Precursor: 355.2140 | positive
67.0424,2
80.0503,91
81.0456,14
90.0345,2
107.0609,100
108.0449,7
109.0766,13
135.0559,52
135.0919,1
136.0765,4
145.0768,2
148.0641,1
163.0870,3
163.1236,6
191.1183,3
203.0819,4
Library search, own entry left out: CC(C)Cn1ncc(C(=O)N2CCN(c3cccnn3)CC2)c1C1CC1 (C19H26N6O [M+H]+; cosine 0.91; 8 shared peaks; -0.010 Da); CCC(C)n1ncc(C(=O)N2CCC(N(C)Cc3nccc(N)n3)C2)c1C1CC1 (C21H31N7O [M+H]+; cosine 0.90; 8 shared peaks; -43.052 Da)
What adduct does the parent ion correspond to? [M+H]+
Neutral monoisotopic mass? 354.2056
Which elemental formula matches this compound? C20H26N4O2
Major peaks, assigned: 135.0559 C7H7N2O+, 107.0609 C6H7N2+, 80.0503 C5H6N+
Deduced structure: CC(C)Cn1ncc(C(=O)Nc2ccc3c(c2)N(C)CCO3)c1C1CC1
Which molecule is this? 5-cyclopropyl-N-(4-methyl-3,4-dihydro-2H-1,4-benzoxazin-6-yl)-1-(2-methylpropyl)-1H-pyrazole-4-carboxamide
MS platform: Bruker timsTOF Pro 2
CE: 60 eV
